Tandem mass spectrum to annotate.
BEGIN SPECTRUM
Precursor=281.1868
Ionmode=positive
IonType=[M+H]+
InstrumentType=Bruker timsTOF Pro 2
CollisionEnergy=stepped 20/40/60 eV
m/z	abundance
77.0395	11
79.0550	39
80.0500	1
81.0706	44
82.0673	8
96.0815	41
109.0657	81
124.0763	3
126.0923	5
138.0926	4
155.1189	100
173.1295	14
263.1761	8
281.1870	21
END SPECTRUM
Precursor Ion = C15H25N2O3+
Formula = C15H24N2O3
Smiles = CNC(=O)CC1(O)CCCN(C(=O)C(C)=C2CCC2)C1
